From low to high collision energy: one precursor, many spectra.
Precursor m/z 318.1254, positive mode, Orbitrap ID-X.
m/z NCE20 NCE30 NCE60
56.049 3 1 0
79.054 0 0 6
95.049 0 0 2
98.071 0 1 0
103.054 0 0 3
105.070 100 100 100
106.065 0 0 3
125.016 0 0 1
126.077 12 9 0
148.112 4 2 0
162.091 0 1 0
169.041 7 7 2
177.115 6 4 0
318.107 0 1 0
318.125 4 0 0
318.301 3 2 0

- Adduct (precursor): [M+H]+
- Top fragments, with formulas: 105.070 C8H9+
- Anyone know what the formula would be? C18H20ClNO2
- SMILES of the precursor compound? Cc1ccc(CNC(=O)C(C)Oc2ccc(Cl)cc2C)cc1
